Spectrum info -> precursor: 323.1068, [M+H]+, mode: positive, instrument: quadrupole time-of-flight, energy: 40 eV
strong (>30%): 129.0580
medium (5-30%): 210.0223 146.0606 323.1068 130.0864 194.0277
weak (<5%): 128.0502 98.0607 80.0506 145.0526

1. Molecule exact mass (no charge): 322.0987
2. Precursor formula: C15H19N2O4S+
3. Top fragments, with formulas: 194.0277 C9H8NO2S+, 130.0864 C6H12NO2+, 129.0580 C9H7N+, 128.0502 C9H6N+, 98.0607 C5H8NO+
4. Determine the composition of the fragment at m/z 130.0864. C6H12NO2+
5. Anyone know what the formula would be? C15H18N2O4S
6. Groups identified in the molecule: alcohol, methoxy, sulfonamide, benzene ring, pyridine, pyrrolidine
7. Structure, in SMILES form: COC1CC(CO)N(S(=O)(=O)c2cccc3ncccc23)C1
